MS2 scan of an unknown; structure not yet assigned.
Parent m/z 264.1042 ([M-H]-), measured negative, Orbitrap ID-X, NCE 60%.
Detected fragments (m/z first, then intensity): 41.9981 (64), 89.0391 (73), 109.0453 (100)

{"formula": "C14H16FNO3", "smiles": "c1cc(C)c(F)cc1C(=O)N1CCC(C)(C(=O)O)C1"}
